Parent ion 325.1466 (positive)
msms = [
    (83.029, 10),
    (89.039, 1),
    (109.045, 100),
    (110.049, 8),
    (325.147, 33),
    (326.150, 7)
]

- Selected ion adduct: [M+H]+
- Neutral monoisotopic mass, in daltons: 324.1386
- Formula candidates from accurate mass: C18H17FN4O (+2.1 ppm), C7H20ClF3N8O (-2.3 ppm), C10H18F6N4O (+2.6 ppm), C10H16N10O3 (-4.2 ppm), C9H20F4N4O4 (-8.5 ppm); 44 CHNOPSFCl formulas within 10 ppm
- Composition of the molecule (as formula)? C18H17FN4O
- Identify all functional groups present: benzene ring, pyridine, pyrimidine, aryl fluoride
- Predicted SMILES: CCc1cc(=O)[nH]c(-c2ccc(NCc3ccc(F)cc3)nc2)n1
- Instrument: Bruker timsTOF Pro 2
- CE: stepped 20/40/60 eV
- Collision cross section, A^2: 181.5
